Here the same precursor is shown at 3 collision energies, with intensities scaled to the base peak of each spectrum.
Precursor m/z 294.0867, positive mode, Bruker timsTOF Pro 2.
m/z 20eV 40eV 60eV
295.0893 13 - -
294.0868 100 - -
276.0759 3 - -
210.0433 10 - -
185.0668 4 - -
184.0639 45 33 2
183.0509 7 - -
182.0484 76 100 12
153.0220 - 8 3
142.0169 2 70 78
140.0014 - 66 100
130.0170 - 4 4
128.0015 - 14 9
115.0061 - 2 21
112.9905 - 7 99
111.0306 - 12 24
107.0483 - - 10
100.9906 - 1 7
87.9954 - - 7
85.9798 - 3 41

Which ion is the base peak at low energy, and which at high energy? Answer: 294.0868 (C11H13ClN7O+) and 140.0014 (C5H3ClN3+), respectively.
adduct	[M+H]+
fragments	210.0433 C9H9ClN3O+; 184.0639 C8H11ClN3+; 182.0484 C8H9ClN3+; 142.0169 C5H5ClN3+; 140.0014 C5H3ClN3+; 128.0015 C4H3ClN3+; 115.0061 C4H4ClN2+; 112.9905 C4H2ClN2+
formula	C11H12ClN7O
smiles	O=C(Nc1nnc[nH]1)c1nc(N2CCCC2)ncc1Cl
